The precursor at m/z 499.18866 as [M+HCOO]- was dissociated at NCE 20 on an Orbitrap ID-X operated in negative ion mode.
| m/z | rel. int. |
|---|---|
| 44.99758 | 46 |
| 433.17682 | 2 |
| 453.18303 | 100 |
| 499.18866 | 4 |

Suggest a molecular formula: C24H32ClFO5. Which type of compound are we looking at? Lipids and lipid-like molecules > Steroids and steroid derivatives > Pregnane steroids. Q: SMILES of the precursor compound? CC1(C)OC2CC3C4CCC5=CC(=O)CCC5(C)C4(F)C(O)CC3(C)C2(C(=O)CCl)O1. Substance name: halcinonide.
